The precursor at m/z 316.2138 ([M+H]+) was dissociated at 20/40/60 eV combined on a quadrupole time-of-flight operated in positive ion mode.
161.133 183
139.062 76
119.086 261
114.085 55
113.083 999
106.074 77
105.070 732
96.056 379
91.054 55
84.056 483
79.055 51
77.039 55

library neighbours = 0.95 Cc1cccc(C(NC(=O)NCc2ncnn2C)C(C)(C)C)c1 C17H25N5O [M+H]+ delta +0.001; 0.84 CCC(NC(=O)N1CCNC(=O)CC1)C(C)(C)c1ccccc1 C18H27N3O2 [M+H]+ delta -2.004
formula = C17H25N5O
diagnostic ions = 91.054 = benzyl/tropylium; 77.039 = phenyl
smiles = CC(C)(C)C(NC(=O)NCc1ncnn1C)c1ccccc1C
